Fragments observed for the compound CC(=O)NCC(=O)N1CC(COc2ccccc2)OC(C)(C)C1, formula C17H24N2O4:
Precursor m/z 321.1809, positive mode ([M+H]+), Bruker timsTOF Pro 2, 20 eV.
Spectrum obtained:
ABUNDANT [> 30 %]:
222.150
LESS ABUNDANT [5–30 %]:
279.171; 303.171; 321.181
LOW ABUNDANCE [≤ 5 %]:
100.040; 133.066
